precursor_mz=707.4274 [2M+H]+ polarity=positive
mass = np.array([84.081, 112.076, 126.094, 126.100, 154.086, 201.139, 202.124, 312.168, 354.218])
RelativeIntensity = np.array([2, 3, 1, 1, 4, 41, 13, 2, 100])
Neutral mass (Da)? 353.2103. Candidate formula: C21H27N3O2. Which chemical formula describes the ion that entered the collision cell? C42H55N6O4+. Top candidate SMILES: CC(=O)N1CCCC(C(=O)Nc2c(C(C)C)c(C)nc3ccccc23)C1. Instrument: Bruker timsTOF Pro 2. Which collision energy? 60 eV. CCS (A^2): 261.3.
